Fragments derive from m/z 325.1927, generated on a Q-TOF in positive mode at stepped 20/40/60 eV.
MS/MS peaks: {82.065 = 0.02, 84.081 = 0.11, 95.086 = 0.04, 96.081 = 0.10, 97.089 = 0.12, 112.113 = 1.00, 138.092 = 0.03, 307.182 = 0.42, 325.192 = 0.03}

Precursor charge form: [M+H]+
Formula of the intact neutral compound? C17H25FN2O3
Key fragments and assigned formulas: 307.182 C17H24FN2O2+, 112.113 C7H14N+, 97.089 C6H11N+, 96.081 C6H10N+, 95.086 C7H11+, 84.081 C5H10N+
Structure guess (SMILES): COc1cc(CCNC(=O)N2CCCC2C(C)(C)O)ccc1F
